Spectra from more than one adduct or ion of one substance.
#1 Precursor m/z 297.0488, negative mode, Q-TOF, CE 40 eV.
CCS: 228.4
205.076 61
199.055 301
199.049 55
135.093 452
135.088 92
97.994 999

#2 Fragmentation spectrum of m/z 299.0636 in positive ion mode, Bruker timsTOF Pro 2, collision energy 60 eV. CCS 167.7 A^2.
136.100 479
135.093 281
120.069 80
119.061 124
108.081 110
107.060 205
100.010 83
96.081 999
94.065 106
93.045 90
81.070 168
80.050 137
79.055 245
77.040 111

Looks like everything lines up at 298.0561 from 297.0488 as [M-H]-, 298.0563 from 299.0636 as [M+H]+ neutral.
FORMULA	C11H14N4O2S2
FRAGMENTS	from the [M-H]- precursor, 199.055 C8H11N2O2S-, 135.093 C8H11N2-, 97.994 C3H2N2S-
SMILES	CC1CCCc2nc(S(=O)(=O)Nc3nccs3)cn21
